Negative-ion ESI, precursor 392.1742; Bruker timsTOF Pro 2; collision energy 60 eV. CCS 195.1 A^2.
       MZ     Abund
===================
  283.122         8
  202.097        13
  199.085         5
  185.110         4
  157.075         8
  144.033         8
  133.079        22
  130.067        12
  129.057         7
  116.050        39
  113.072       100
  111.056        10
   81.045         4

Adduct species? [M+HCOO]-. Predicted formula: C17H22FN5O2. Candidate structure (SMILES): Cc1ccn(-c2ccccc2CNC(=O)NC(C)C(=O)NCCF)n1. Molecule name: N-(2-fluoroethyl)-2-[({[2-(3-methyl-1H-pyrazol-1-yl)phenyl]methyl}carbamoyl)amino]propanamide.
